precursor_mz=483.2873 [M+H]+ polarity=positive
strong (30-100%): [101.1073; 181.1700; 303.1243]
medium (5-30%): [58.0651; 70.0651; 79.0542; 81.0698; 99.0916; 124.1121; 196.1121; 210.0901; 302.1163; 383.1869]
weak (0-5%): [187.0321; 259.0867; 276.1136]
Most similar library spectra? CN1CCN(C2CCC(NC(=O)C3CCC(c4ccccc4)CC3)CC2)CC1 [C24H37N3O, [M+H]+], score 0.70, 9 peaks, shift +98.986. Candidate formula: C29H34N6O. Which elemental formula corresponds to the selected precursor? C29H35N6O+. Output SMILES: CN1CCN(C2CCC(n3cc(-c4ccc(Oc5ccccc5)cc4)c4c(N)ncnc43)CC2)CC1. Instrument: Orbitrap ID-X. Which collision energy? NCE 60.
